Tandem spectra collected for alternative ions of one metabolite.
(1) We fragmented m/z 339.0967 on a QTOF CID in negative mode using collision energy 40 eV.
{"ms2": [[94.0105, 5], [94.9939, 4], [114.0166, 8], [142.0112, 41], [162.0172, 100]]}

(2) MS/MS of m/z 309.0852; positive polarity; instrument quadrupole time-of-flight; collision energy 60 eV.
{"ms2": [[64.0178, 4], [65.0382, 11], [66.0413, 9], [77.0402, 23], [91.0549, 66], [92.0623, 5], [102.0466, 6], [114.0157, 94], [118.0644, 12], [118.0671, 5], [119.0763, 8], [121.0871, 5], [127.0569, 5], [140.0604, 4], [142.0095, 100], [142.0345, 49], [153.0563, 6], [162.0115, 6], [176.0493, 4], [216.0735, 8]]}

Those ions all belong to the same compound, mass 340.1040 from 339.0967 as [M-H]-, 340.1041 from 309.0852 as [M+H-CH3OH]+.
1. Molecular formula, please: C16H15F3N2O3
2. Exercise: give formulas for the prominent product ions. from the [M+H-CH3OH]+ precursor, 142.0095 C6H2F2NO+, 121.0871 C8H11N+, 118.0644 C8H8N+, 102.0466 C8H6+, 92.0623 C7H8+
3. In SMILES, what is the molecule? COCc1ccc(CNC(=O)c2ccc(C(F)(F)F)c(=O)[nH]2)cc1
